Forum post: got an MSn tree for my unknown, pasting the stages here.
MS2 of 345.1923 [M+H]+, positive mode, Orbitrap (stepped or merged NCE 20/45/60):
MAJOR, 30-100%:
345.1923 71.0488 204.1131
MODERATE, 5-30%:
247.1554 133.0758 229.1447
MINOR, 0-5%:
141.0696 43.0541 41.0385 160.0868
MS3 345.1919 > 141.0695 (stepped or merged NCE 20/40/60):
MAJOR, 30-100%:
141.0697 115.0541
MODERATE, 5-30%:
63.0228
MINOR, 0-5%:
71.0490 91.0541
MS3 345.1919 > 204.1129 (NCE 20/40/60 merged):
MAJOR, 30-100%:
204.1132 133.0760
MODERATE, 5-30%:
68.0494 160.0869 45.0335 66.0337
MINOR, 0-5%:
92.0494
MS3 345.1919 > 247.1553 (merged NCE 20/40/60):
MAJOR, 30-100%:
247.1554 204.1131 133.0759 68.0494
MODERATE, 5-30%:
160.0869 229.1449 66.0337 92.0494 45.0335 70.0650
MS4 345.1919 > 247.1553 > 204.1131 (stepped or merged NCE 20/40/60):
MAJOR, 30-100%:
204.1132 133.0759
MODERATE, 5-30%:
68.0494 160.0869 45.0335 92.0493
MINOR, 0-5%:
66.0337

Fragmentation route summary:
C18H25N4O3+ -(C7H11NO2)-> C11H14N3O+
C18H25N4O3+ -(C5H6O2)-> C13H19N4O+ -(C2H5N)-> C11H14N3O+
What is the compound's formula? C18H24N4O3
Resolved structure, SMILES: Cc1cc(C(=O)N2CCN(C(=O)C3CCCO3)CC2)nc(C2CC2)n1
